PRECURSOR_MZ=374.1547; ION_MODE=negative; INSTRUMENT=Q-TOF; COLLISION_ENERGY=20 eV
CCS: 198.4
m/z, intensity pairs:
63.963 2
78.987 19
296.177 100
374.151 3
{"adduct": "[M-H]-", "candidate_formulas": "C19H25N3O3S (+0.8 ppm), C13H31Cl2N5OS (-1.8 ppm), C20H18FN7 (+3.2 ppm), C16H29N3O3S2 (-8.1 ppm), C14H23F2N7OS (-8.8 ppm); 81 CHNOPSFCl formulas within 10 ppm", "formula": "C19H25N3O3S", "smiles": "CC(NC(=O)CN(c1cccc(C#N)c1)S(C)(=O)=O)C1CC2CCC1C2"}
